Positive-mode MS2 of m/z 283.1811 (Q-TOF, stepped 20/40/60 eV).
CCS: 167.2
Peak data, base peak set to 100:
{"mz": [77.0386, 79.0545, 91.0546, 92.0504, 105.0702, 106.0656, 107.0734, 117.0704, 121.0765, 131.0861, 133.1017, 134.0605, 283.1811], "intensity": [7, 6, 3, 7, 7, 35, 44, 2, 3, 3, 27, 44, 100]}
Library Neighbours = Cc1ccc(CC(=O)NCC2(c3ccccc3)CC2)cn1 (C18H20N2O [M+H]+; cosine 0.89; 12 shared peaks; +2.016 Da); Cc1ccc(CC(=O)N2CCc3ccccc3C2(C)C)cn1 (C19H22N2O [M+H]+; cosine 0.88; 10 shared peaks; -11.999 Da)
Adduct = [M+H]+
Formula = C18H22N2O
Precursor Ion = C18H23N2O+
Rdbe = 9
Groups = amide; benzene ring; pyridine
Smiles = Cc1cc(C)cc(CCNC(=O)Cc2ccc(C)nc2)c1
